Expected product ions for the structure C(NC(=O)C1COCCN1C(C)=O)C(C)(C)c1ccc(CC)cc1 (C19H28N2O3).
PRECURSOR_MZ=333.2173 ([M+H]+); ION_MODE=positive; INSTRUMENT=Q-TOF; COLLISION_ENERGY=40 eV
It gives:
86.060  100; 119.086  3; 128.071  76; 156.066  15; 161.133  2
Ion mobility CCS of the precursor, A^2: 174.7
